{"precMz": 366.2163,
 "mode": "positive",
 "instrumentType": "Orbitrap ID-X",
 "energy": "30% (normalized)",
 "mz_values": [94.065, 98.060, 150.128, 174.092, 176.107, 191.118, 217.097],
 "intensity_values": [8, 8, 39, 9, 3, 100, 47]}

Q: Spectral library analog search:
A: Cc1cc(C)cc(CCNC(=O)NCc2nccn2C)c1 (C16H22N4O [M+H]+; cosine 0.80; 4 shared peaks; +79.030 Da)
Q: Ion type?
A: [M+H]+
Q: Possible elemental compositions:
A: C14H28F5N3O2 (-3.1 ppm), C22H27N3O2 (-3.6 ppm), C10H24F5N9 (+4.2 ppm); 17 CHNOPSFCl formulas within 5 ppm
Q: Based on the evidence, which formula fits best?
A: C22H27N3O2
Q: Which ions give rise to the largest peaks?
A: 217.097 C12H13N2O2+; 191.118 C11H15N2O+; 174.092 C11H12NO+; 150.128 C10H16N+; 98.060 C5H8NO+; 94.065 C6H8N+
Q: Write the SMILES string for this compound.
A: CC(C)(C)c1ccc(NC(=O)NCC2CC(=O)N(c3ccccc3)C2)cc1
